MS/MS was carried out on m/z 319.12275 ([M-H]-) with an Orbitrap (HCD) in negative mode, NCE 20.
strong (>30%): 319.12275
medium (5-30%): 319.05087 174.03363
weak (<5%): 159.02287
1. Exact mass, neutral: 320.1307
2. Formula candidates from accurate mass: C15H20N4O2S (-2.1 ppm), C9H19F3N4O5 (-2.3 ppm), C17H21ClN2O2 (+2.7 ppm); 25 CHNOPSFCl formulas within 5 ppm
3. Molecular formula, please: C15H20N4O2S
4. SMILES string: Cc1nn(C)cc1S(=O)(=O)NCC1Cc2ccccc2CN1
